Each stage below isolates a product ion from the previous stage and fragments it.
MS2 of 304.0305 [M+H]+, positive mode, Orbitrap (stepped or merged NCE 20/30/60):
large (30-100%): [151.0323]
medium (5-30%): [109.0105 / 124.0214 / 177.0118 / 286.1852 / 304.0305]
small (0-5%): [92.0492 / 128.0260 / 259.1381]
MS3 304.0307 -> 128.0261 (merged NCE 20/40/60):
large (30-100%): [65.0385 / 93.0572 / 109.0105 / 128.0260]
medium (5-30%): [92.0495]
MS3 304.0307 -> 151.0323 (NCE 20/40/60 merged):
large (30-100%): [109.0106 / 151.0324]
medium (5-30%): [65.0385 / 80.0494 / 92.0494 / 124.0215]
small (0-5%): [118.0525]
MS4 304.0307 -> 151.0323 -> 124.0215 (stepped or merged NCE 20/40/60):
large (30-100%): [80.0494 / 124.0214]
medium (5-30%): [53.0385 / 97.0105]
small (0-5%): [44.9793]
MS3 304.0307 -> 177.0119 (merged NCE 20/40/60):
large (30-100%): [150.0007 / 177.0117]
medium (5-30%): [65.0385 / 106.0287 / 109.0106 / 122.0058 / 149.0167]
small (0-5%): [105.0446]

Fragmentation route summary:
C14H11ClN3OS+ -(C8H4N2OS)-> C6H7ClN+
C14H11ClN3OS+ -(C7H4ClNO)-> C7H7N2S+ -(CHN)-> C6H6NS+
C14H11ClN3OS+ -(C6H6ClN)-> C8H5N2OS+
1. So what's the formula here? C14H10ClN3OS
2. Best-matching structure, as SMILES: O=C(Nc1nc2ccccc2s1)Nc1ccccc1Cl
3. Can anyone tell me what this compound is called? N-(1,3-benzothiazol-2-yl)-N'-(2-chlorophenyl)urea
